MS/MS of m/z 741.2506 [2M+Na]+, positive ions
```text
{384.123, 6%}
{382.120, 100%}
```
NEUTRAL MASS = 359.1304
FORMULA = C18H21N3O3S
PRECURSOR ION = C36H42N6NaO6S2+
FRAGMENTS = 382.120 C18H21N3NaO3S+
RDBE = 10
INSTRUMENT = Bruker timsTOF Pro 2
COLLISION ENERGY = 20 eV
CCS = 253.4
